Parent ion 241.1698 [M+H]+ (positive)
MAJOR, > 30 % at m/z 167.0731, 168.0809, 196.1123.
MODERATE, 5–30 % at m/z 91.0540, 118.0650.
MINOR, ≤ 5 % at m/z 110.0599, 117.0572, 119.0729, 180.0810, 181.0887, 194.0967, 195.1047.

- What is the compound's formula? C16H20N2
- What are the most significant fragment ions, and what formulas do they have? 196.1123 C14H14N+; 168.0809 C12H10N+; 167.0731 C12H9N+
- Which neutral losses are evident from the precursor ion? C2H7N (dimethylamine or ethylamine) to 196.1123
- Rings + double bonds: 8
- Chemical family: Organoheterocyclic compounds > Pyridines and derivatives > Pheniramines
- What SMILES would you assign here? CN(C)CCC(c1ccccc1)c1ccccn1
- Instrument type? Orbitrap ID-X
- Collision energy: NCE 60
